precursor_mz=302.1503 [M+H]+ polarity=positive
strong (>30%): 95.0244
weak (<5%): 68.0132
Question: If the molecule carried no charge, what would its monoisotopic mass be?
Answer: 301.1426
Question: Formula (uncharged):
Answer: C16H19N3O3
Question: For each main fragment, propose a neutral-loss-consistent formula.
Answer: 95.0244 C4H3N2O+
Question: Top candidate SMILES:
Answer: c1c(C(=O)Nc2ccccc2CC(=O)O)cnn1CC(C)C
Question: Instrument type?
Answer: Bruker timsTOF Pro 2
Question: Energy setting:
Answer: 60 eV
Question: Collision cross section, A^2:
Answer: 173.7
